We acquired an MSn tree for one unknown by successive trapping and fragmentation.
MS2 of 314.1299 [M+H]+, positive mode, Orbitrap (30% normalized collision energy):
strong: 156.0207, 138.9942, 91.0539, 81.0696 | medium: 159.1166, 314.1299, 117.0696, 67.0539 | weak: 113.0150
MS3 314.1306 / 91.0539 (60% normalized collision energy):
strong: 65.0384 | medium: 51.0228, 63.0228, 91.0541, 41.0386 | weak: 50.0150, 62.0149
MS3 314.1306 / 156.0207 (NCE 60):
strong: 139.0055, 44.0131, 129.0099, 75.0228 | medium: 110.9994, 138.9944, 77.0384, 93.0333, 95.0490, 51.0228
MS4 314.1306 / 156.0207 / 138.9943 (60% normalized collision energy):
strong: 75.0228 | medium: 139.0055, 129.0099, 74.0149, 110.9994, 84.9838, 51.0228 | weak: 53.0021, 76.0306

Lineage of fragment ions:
C19H21ClNO+, minus C12H14ClNO gives C7H7+
C19H21ClNO+, minus C12H14 gives C7H7ClNO+, minus H3N gives C7H4ClO+
{"formula": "C19H20ClNO", "name": "4-chloro-N-[(1-phenylcyclopentyl)methyl]benzamide", "smiles": "O=C(NCC1(c2ccccc2)CCCC1)c1ccc(Cl)cc1"}
